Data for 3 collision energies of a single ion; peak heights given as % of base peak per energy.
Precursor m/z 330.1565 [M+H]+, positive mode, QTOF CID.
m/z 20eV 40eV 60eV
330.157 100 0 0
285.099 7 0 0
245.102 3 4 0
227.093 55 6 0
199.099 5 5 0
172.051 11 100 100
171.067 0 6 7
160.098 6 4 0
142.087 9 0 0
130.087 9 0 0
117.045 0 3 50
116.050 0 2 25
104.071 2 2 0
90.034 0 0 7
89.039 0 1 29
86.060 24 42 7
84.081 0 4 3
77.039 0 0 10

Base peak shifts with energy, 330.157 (C16H20N5O3+) first, then 172.051 (C9H6N3O+) at the top of the ramp.
Major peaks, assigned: 227.093 C12H11N4O+; 172.051 C9H6N3O+; 86.060 C4H8NO+. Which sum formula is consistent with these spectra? C16H19N5O3. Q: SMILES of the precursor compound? CN(C)C(=O)COC1CN(C(=O)c2cnn(-c3ccccc3)n2)C1.
